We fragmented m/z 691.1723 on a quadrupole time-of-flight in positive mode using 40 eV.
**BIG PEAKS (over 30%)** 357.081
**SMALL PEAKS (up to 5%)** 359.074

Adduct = [2M+Na]+
Formula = C15H15FN4O2S
